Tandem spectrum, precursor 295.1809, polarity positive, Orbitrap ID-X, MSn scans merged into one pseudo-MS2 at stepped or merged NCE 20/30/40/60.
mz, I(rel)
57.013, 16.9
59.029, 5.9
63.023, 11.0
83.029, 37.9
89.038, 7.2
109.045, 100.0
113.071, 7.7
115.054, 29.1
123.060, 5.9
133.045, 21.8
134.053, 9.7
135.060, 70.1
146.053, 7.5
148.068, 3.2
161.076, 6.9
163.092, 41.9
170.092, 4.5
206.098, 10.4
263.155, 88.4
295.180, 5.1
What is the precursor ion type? [M+H]+
Monoisotopic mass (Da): 294.1744
Top-ranked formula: C16H23FN2O2
What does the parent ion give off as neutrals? CH4O (methanol) to 263.155
Key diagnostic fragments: 109.045 = fluorobenzyl
Unsaturation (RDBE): 6
In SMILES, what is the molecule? COCC(C)NC(=O)N1CCC(Cc2ccc(F)cc2)C1
